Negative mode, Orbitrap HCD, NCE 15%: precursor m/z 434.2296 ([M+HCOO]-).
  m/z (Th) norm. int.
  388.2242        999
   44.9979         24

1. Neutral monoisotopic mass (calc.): 389.2315
2. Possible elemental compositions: C21H31N3O4 (-0.2 ppm), C21H37ClFNS (-1.4 ppm), C16H34F3N3O2S (-2.5 ppm), C22H27N7 (-3.6 ppm), C24H30F3N (-4.2 ppm); 25 CHNOPSFCl formulas within 5 ppm
3. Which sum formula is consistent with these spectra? C21H31N3O4
4. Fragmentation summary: 388.2242 C21H30N3O4-
5. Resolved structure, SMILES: O=C(Nc1ccc(C(=O)N2CCCCCC2)cc1)N1CCC(OCCO)CC1
